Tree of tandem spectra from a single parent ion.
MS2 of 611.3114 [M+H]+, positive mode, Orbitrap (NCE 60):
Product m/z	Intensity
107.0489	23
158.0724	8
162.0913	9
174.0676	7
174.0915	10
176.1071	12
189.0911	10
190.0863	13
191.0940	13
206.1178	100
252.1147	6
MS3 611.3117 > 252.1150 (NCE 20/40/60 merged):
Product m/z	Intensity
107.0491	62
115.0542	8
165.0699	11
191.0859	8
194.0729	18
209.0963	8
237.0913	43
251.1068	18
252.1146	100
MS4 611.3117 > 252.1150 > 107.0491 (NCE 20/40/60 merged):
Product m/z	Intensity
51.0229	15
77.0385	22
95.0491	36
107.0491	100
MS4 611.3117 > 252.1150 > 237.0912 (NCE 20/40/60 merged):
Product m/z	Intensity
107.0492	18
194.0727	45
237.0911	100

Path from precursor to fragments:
C37H43N2O6+ -(C20H27N2O4)-> C17H16O2+ -(C10H9O)-> C7H7O+
C37H43N2O6+ -(C20H27N2O4)-> C17H16O2+ -(CH3)-> C16H13O2+
Formula: C37H42N2O6. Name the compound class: Organoheterocyclic compounds > Isoquinolines and derivatives > Benzylisoquinolines. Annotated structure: COc1cc2c(cc1OC)C(Cc1ccc(O)c(Oc3cc4c(cc3OC)CCN(C)C4Cc3ccc(O)cc3)c1)N(C)CC2. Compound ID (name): Liensinine. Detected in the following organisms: Nelumbo nucifera.
